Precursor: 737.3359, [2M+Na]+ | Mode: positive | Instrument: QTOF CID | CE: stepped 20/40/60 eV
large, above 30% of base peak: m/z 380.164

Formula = C24H23NO2
